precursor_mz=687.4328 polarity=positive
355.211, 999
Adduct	[2M+Na]+
Formula	C18H28N4O2
Precursor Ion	C36H56N8NaO4+
Instrument	Bruker timsTOF Pro 2
Collision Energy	20 eV
Ccs	256.1
